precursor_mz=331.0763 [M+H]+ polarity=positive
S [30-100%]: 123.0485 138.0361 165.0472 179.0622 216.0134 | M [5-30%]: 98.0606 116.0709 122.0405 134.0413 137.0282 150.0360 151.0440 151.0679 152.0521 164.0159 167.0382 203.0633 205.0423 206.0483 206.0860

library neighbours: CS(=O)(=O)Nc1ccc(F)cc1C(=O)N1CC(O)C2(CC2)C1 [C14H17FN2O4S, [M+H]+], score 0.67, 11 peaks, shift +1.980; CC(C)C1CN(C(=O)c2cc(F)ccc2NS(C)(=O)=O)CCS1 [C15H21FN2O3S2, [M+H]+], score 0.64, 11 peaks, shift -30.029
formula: C13H15FN2O5S
fragments: 216.0134 C8H7FNO3S+, 179.0622 C9H8FN2O+, 150.0360 C8H5FNO+, 122.0405 C7H5FN+, 98.0606 C5H8NO+
smiles: CS(=O)(=O)Nc1ccc(F)cc1C(=O)NC1CC(C(=O)O)C1
name: (1s,3s)-3-(5-fluoro-2-methanesulfonamidobenzamido)cyclobutane-1-carboxylic acid
instrument: Bruker timsTOF Pro 2
collision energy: 40 eV
ccs: 170.8
